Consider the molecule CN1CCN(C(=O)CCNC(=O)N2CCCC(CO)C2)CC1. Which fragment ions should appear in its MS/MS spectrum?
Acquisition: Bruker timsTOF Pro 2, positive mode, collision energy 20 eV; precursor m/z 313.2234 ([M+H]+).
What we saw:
BEGIN PEAKS
* 101.108 Th / 3 C5H13N2+
* 116.107 Th / 71 C6H14NO+
* 142.087 Th / 5 C7H12NO2+
* 155.082 Th / 2 C7H11N2O2+
* 198.124 Th / 100 C9H16N3O2+
* 213.124 Th / 71 C10H17N2O3+
* 313.224 Th / 45 C15H29N4O3+
END PEAKS
